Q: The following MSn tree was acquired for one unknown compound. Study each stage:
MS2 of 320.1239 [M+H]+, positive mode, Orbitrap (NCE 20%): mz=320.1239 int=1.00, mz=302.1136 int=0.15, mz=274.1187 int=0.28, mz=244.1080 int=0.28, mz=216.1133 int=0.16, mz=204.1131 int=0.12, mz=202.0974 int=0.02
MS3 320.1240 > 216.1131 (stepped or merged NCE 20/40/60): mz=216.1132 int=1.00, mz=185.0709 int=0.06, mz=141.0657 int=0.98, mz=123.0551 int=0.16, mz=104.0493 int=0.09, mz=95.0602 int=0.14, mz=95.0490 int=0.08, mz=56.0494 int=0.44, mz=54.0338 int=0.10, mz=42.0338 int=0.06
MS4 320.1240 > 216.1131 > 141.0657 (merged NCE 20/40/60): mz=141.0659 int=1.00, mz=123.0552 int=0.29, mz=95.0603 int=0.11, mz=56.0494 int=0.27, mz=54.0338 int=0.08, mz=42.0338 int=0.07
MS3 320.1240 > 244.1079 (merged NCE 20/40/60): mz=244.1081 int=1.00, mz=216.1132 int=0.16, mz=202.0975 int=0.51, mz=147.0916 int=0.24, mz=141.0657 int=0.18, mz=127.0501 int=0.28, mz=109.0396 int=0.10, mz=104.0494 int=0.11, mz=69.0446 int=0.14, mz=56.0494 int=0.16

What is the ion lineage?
C15H18N3O5+ -(C3H4O4)-> C12H14N3O+
C15H18N3O5+ -(C2H4O3)-> C13H14N3O2+
1. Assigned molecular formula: C15H17N3O5
2. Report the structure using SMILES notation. c1ccc(-n2c(=O)c(NC(=O)COCC(=O)O)c(C)n2C)cc1
